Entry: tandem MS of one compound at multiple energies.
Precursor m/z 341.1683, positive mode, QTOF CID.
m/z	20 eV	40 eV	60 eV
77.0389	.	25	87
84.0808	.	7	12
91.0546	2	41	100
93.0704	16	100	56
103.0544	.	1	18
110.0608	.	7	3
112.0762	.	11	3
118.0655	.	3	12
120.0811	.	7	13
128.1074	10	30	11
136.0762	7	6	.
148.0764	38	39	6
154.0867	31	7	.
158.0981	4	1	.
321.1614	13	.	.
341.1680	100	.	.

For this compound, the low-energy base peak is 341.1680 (C17H23F2N2O3+) and the high-energy base peak is 91.0546 (C7H7+).
Precursor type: [M+H]+. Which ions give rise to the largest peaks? 321.1614 C17H22FN2O3+; 154.0867 C8H12NO2+; 128.1074 C7H14NO+; 120.0811 C8H10N+; 118.0655 C8H8N+; 112.0762 C6H10NO+; 103.0544 C8H7+; 93.0704 C7H9+. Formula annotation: C17H22F2N2O3. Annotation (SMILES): C1C(O)CC2CCC1N2C(=O)NCCc1ccccc1OC(F)F.
